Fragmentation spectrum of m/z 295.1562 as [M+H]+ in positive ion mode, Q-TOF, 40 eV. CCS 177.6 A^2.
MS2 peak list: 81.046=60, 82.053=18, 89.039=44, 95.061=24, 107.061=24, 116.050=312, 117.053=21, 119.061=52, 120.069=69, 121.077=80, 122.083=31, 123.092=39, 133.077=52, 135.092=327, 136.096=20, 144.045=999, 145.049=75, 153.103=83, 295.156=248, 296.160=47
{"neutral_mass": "294.1481", "precursor_ion": "C17H19N4O+", "fragments": "144.045 C9H6NO+; 135.092 C8H11N2+; 116.050 C8H6N+", "formula": "C17H18N4O", "smiles": "Cc1cc(C#N)ccc1C(=O)NCC1CCc2nccn2C1"}
